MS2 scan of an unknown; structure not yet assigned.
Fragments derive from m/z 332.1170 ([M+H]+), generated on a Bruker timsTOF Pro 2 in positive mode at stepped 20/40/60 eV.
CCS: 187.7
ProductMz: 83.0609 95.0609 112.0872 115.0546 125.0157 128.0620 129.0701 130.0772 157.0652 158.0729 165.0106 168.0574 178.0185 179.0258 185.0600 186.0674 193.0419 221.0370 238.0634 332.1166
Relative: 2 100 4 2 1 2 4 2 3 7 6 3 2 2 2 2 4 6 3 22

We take [M+H]+, so the intact neutral weighs 332.1170 - 1.0073 = 331.1097 Da.
Formula: C17H18ClN3O2, +2.9 ppm, RDBE 10 (one of 57 candidates at 10 ppm).
Here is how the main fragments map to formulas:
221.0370 C12H10ClO2+, loss of C5H9N3
193.0419 C11H10ClO+, loss of C6H9N3O
165.0106 C9H6ClO+, loss of C8H13N3O
157.0652 C11H9O+, loss of C6H10ClN3O
129.0701 C10H9+, loss of C7H10ClN3O2
112.0872 C5H10N3+, loss of C12H9ClO2
95.0609 C5H7N2+, loss of C12H12ClNO2
Proposed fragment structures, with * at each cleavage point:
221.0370 *C(=O)C1CC12CCOc1ccc(Cl)cc12
193.0419 *C1CC12CCOc1ccc(Cl)cc12
165.0106 *C1(*)CCOc2ccc(Cl)cc21
157.0652 *c1ccc2c(c1)C1(CCO2)CC1*
Output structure Cc1[nH]cnc1CNC(=O)C1CC12CCOc1ccc(Cl)cc12, formula C17H18ClN3O2.
